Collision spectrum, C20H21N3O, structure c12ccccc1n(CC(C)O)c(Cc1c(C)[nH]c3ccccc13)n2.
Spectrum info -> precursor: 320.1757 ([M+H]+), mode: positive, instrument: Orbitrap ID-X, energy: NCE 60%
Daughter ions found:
| MZ | intensity [%] | ion |
| :-: | :-: | :-: |
| 144.080 | 100 | C10H10N+ |
| 146.084 | 69 | C9H10N2+ |
| 171.092 | 46 | C11H11N2+ |
| 131.060 | 36 | C8H7N2+ |
| 189.102 | 33 | C11H13N2O+ |
| 119.060 | 20 | C7H7N2+ |
| 130.065 | 12 | C9H8N+ |
| 156.068 | 9 | C10H8N2+ |
